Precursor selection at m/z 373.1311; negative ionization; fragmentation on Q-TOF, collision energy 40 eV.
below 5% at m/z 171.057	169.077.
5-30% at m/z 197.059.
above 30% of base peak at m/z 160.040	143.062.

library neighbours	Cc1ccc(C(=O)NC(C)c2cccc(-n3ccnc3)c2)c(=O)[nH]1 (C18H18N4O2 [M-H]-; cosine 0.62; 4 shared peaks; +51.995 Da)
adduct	[M-H]-
neutral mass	374.1379
formula	C21H18N4O3
fragments	160.040 C9H6NO2-; 143.062 C9H7N2-
smiles	CC(NC(=O)c1ccc2c(c1)C(=O)N(C)C2=O)c1ccc(-n2ccnc2)cc1
